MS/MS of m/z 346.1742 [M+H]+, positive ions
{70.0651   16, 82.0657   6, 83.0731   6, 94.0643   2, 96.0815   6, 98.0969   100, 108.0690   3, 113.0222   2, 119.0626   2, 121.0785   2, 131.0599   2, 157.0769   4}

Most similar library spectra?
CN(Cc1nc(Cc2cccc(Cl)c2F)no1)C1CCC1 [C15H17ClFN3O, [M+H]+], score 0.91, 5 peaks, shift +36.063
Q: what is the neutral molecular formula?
C16H22F3N3O2
Which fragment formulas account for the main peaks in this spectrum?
98.0969 C6H12N+; 96.0815 C6H10N+; 83.0731 C5H9N+; 82.0657 C5H8N+; 70.0651 C4H8N+
SMILES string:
CN1CCC(Nc2ccccc2NC(=O)COCC(F)(F)F)CC1
Proposed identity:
N-{2-[(1-methylpiperidin-4-yl)amino]phenyl}-2-(2,2,2-trifluoroethoxy)acetamide
Instrument:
Bruker timsTOF Pro 2
CE:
60 eV
CCS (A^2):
175.0
